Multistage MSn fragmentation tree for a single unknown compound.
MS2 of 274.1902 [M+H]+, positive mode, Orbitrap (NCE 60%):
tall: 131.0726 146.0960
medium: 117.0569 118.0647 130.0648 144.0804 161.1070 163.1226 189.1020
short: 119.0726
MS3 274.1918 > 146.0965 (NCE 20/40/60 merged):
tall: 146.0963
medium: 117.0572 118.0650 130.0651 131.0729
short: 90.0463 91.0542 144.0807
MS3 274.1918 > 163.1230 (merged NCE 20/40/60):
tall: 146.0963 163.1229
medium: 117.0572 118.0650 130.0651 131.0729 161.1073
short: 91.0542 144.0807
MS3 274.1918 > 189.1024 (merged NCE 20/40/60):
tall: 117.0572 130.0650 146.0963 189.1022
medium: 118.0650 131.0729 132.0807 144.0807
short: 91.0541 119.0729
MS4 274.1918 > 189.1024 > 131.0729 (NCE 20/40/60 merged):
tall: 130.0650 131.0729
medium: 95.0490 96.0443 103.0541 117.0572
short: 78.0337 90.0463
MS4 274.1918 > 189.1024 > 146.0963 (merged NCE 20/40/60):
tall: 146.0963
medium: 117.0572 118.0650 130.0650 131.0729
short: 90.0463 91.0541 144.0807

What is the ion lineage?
C16H24N3O+ -(C6H12N2O)-> C10H12N+
C16H24N3O+ -(C6H9NO)-> C10H15N2+
C16H24N3O+ -(C5H11N)-> C11H13N2O+ -(C2H4NO)-> C9H9N+
C16H24N3O+ -(C5H11N)-> C11H13N2O+ -(CHNO)-> C10H12N+
{"formula": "C16H23N3O", "smiles": "O=C(NC1CCCC1)N1CCC(c2ccccn2)CC1"}
